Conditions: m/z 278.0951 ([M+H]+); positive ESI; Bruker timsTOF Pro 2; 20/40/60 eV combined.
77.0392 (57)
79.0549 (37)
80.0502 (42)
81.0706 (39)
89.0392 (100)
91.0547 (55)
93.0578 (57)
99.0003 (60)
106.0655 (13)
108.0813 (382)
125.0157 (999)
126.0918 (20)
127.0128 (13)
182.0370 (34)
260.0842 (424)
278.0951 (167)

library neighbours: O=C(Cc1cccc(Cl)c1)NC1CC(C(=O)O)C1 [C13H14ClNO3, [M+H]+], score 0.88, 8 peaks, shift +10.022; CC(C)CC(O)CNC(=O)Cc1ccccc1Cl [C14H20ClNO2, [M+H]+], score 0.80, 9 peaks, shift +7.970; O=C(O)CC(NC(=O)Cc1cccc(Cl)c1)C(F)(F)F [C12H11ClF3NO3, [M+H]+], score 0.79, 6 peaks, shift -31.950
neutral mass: 277.0870
formula: C15H16ClNO2
neutral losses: H2O (water) to 260.0842
diagnostic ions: 125.0157 = chlorobenzyl; 91.0547 = benzyl/tropylium; 77.0392 = phenyl
smiles: C#CC1(O)CCN(C(=O)Cc2ccc(Cl)cc2)CC1
